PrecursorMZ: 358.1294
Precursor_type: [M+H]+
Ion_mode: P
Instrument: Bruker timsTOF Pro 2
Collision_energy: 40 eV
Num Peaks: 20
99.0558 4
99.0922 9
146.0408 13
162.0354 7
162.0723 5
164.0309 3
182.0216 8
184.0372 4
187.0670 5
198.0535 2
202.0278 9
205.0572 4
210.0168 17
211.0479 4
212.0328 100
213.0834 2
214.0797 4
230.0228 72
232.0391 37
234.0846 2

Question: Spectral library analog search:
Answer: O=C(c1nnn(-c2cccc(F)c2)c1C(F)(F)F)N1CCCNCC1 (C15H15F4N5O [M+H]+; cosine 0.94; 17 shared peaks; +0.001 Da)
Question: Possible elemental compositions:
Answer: C15H15F4N5O (+2.4 ppm), C13H20FN7S2 (+4.4 ppm), C12H16FN7O5 (+6.8 ppm); 73 CHNOPSFCl formulas within 10 ppm
Question: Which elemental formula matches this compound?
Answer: C15H15F4N5O
Question: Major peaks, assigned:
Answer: 99.0922 C5H11N2+, 99.0558 C4H7N2O+
Question: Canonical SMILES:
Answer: O=C(c1nnn(-c2ccccc2F)c1C(F)(F)F)N1CCCNCC1
